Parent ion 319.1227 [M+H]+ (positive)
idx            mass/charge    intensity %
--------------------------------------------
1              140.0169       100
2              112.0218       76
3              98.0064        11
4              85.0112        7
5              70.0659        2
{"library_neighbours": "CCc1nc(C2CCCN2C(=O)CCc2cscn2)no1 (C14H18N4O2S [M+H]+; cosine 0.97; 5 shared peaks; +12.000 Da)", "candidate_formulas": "C15H18N4O2S (+1.2 ppm), C9H20F2N4O4S (-6.0 ppm), C12H20Cl2N6 (+8.7 ppm); 58 CHNOPSFCl formulas within 10 ppm", "formula": "C15H18N4O2S", "precursor_ion": "C15H19N4O2S+", "smiles": "c1(C2CCCN2C(=O)CCc2cscn2)noc(C2CC2)n1", "instrument": "Bruker timsTOF Pro 2", "collision_energy": "40 eV", "ccs": "175.9"}
